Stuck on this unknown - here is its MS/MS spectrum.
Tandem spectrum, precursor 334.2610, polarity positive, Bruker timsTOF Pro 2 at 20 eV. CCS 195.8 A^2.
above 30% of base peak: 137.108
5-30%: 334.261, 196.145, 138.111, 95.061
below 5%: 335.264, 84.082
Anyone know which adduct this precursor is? [M+H]+
Elemental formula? C18H31N5O
Inferred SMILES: Cc1nn(C(C)C)cc1CN1CCN(C(=O)C2CCCN2C)CC1
